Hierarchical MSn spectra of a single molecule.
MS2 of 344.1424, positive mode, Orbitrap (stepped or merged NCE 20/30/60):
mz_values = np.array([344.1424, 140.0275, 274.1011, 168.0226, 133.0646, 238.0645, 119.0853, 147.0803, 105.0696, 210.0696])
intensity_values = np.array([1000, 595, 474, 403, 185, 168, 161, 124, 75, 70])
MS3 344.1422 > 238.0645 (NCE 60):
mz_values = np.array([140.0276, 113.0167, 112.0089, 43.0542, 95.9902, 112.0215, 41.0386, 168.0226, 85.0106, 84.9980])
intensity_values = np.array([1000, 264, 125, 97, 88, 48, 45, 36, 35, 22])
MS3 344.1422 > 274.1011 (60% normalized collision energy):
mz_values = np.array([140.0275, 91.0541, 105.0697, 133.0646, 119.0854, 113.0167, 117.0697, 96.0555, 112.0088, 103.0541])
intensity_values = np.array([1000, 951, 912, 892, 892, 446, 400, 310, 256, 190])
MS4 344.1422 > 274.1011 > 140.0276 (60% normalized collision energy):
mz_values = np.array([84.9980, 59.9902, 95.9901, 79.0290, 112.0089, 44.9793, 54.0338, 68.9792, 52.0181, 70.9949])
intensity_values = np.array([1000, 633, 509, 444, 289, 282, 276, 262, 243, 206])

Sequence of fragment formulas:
C18H22N3O2S+ -(C8H10)-> C10H12N3O2S+
C18H22N3O2S+ -(C4H6O)-> C14H16N3OS+ -(C9H10O)-> C5H6N3S+
Q: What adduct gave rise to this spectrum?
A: [M+H]+
Q: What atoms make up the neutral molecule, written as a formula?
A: C18H21N3O2S
Q: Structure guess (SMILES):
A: Cc1ccc(C(=O)CSc2ccc(NC(=O)C(C)C)nn2)c(C)c1
